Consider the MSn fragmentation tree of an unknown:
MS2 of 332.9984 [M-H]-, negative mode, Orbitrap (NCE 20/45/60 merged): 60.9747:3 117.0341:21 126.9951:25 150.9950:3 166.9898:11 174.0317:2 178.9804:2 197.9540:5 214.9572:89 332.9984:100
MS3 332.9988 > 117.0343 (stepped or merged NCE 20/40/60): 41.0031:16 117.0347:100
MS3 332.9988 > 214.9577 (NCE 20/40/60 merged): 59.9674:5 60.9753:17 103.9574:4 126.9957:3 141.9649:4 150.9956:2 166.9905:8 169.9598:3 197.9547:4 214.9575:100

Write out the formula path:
C16H10ClO4S- -(C8H5ClO3S)-> C8H5O-
C16H10ClO4S- -(C8H6O)-> C8H4ClO3S-
{"formula": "C16H11ClO4S", "smiles": "O=C(CS(=O)(=O)c1ccc(Cl)cc1)c1cc2ccccc2o1"}
